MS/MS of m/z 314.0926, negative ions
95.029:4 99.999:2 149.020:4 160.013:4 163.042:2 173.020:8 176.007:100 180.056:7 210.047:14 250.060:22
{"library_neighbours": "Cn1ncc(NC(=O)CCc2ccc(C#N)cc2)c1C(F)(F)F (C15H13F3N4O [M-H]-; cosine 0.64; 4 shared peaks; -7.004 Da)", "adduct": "[M-H]-", "formula": "C14H13F4N3O", "fragments": "250.060 C12H7F3N3-; 210.047 C12H5FN3-; 176.007 C5HF3N3O-; 160.013 C5HF3N3-; 95.029 C6H4F-", "smiles": "Cn1ncc(NC(=O)CCc2ccccc2F)c1C(F)(F)F", "name": "3-(2-fluorophenyl)-N-[1-methyl-5-(trifluoromethyl)-1H-pyrazol-4-yl]propanamide", "instrument": "Bruker timsTOF Pro 2", "collision_energy": "60 eV", "ccs": "167.0"}
